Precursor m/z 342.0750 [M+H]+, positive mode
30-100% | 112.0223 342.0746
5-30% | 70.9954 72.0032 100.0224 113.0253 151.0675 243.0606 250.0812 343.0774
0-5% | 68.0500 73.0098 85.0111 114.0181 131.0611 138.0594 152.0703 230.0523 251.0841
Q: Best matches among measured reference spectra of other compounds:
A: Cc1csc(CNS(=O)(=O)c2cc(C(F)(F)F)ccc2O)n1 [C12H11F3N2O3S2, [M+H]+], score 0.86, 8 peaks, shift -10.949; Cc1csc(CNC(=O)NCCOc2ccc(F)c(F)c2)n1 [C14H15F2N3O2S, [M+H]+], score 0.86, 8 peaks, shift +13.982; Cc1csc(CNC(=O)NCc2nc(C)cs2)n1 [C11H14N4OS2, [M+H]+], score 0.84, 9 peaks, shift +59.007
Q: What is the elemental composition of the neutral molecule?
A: C14H16FN3O2S2
Q: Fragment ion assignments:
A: 250.0812 C12H13FN3S+, 243.0606 C10H12FN2O2S+, 151.0675 C8H8FN2+
Q: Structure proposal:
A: Cc1csc(CNc2ccc(F)c(N3CCCS3(=O)=O)c2)n1
Q: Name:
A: 2-(2-fluoro-5-{[(4-methyl-1,3-thiazol-2-yl)methyl]amino}phenyl)-1lambda6,2-thiazolidine-1,1-dione
Q: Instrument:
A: Bruker timsTOF Pro 2
Q: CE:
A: 20/40/60 eV combined
Q: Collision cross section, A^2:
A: 166.3
